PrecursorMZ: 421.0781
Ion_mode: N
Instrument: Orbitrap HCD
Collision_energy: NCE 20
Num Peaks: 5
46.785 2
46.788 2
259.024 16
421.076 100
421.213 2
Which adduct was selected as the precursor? [M-H]-. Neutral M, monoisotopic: 422.0849. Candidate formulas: C19H18O11 (+1.1 ppm), C13H19FN6O5S2 (+2.7 ppm), C12H21ClF6N2O3S (-2.8 ppm), C15H18Cl2F2N6O2 (+4.1 ppm), C21H24ClO3PS (-4.4 ppm); 146 CHNOPSFCl formulas within 5 ppm. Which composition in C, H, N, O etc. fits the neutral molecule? C19H18O11. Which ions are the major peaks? 259.024 C13H7O6-. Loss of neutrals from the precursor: C6H10O5 (an anhydrohexose) to 259.024. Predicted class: 1-benzopyrans. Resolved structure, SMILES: c1c(OC2OC(CO)C(O)C(O)C2O)cc2oc3c(O)ccc(O)c3c(=O)c2c1O.
